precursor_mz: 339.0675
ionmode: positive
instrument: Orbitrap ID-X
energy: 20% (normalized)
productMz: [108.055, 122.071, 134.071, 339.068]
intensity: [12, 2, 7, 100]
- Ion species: [M+H]+
- Empirical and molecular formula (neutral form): C14H15ClN4O2S
- Precursor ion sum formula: C14H16ClN4O2S+
- Write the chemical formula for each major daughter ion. 134.071 C7H8N3+, 108.055 C5H6N3+
- Annotated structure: Cc1ccc(S(=O)(=O)NC2CN(c3cnccn3)C2)cc1Cl
- Assigned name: 3-chloro-4-methyl-N-[1-(pyrazin-2-yl)azetidin-3-yl]benzene-1-sulfonamide
